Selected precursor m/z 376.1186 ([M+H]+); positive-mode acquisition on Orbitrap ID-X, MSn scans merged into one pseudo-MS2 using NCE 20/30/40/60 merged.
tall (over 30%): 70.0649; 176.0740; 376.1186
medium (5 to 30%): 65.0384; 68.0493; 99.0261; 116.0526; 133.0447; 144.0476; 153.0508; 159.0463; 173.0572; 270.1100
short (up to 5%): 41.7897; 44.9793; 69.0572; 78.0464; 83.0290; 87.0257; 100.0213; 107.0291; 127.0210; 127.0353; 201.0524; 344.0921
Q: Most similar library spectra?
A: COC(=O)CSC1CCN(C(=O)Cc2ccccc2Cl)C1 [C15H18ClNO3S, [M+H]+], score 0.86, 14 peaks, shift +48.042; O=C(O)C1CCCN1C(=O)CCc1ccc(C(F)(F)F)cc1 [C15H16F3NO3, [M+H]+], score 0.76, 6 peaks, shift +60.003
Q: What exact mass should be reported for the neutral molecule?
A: 375.1116
Q: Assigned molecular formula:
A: C17H20F3NO3S
Q: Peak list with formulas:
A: 176.0740 C7H14NO2S+; 173.0572 C9H8F3+; 153.0508 C9H7F2+; 144.0476 C6H10NOS+; 70.0649 C4H8N+
Q: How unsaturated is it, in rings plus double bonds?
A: 7
Q: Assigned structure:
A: COC(=O)CSC1CCN(C(=O)CCc2ccc(C(F)(F)F)cc2)C1
